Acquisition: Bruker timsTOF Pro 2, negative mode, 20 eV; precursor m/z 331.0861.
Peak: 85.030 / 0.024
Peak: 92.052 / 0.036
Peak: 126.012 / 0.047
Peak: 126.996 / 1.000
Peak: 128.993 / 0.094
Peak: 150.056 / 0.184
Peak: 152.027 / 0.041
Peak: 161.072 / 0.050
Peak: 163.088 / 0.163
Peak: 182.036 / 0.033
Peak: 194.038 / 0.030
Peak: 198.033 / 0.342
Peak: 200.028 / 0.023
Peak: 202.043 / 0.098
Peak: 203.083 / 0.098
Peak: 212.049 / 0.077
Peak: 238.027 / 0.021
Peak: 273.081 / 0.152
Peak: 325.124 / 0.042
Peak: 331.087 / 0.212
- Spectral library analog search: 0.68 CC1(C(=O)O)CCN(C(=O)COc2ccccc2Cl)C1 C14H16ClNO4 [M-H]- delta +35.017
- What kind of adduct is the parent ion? [M-H]-
- Which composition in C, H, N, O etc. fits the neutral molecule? C17H17ClN2O3
- Product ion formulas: 198.033 C9H9ClNO2-; 150.056 C8H8NO2-; 126.996 C6H4ClO-
- Rings/DBs: 10
- What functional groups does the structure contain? amide; benzene ring; aryl chloride
- Connectivity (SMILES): Clc1ccc(OCC(=O)NC(C)C(=O)Nc2ccccc2)cc1
- Proposed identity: 2-[2-(4-chlorophenoxy)acetamido]-N-phenylpropanamide
